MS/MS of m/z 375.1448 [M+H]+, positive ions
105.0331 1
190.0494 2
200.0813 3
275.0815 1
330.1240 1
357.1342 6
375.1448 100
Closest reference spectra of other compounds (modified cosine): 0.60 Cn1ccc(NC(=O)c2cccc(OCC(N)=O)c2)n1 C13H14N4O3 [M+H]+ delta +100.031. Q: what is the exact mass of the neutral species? 374.1379. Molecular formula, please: C21H18N4O3. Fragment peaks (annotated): 357.1342 C21H17N4O2+, 200.0813 C11H10N3O+. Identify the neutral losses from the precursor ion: H2O (water) to 357.1342. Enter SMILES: c1ccc(-c2cc(C(=O)Nc3c(C)n(C)n(-c4ccccc4)c3=O)no2)cc1. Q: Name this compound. N-(1,5-dimethyl-3-oxo-2-phenyl-2,3-dihydro-1H-pyrazol-4-yl)-5-phenyl-3-isoxazolecarboxamide. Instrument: Orbitrap ID-X. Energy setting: 15% (normalized).
